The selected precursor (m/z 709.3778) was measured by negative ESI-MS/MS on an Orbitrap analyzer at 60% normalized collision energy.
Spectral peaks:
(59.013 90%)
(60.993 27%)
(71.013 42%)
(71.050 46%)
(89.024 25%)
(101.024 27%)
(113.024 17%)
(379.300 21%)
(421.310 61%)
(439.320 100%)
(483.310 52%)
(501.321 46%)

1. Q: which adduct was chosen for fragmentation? [M+HCOO]-
2. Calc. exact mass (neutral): 664.3823
3. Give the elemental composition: C36H56O11
4. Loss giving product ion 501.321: C7H12O7
5. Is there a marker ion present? 113.024 = hexuronic-acid or hexose ring fragment, 59.013 = acetate or sugar cross-ring ion
6. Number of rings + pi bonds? 9
7. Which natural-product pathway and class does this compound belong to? Terpenoids / Triterpenoids / Ursane and Taraxastane triterpenoids
8. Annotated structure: CC1CCC2(C(=O)OC3OC(CO)C(O)C(O)C3O)CCC3(C)C(=CCC4C5(C)CCC(O)C(C)(C(=O)O)C5CCC43C)C2C1(C)O
9. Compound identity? Ilexsaponin A1
10. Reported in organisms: Ilex pubescens, Ilex rotunda and others
